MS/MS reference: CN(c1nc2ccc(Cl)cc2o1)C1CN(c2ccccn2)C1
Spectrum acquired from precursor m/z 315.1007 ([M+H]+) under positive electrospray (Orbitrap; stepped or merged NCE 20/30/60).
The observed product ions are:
- 133.0758 (100) [C8H9N2+]
- 315.1006 (20) [C16H16ClN4O+]
- 221.0477 (11) [C11H10ClN2O+]
- 96.0440 (11)
- 284.0589 (7) [C15H11ClN3O+]
- 132.0678 (6) [C8H8N2+]
- 134.0597 (4)
- 106.0647 (3) [C7H8N+]
- 131.0599 (3) [C8H7N2+]
- 116.0491 (3) [C8H6N+]
